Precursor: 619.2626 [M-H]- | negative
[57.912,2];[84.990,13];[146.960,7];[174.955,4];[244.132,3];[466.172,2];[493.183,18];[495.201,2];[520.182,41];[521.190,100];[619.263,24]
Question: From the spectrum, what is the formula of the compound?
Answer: C33H35F3N6O3
Question: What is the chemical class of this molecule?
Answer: Organoheterocyclic compounds > Benzimidazoles
Question: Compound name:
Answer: IRAK inhibitor 4
Question: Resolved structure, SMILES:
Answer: CC(C)CCNC(=O)c1ccc2c(c1)nc(Nc1n[nH]c3ccc(-c4ccccc4OC(F)(F)F)cc13)n2C1CCC(O)CC1
Question: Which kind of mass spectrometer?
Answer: Orbitrap ID-X
Question: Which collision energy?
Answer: NCE 45%
